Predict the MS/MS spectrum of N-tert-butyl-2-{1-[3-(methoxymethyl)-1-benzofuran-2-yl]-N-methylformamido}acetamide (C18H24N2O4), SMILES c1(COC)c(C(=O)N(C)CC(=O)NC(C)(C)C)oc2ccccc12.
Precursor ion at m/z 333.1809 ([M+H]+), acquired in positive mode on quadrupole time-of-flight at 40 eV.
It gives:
159.0446 100 C10H7O2+
174.0557 80 C10H8NO2+
189.0550 24 C11H9O3+
200.0705 23 C12H10NO2+
245.0926 18 C13H13N2O3+
131.0498 10 C9H7O+
214.0492 8 C12H8NO3+
160.0756 8 C10H10NO+
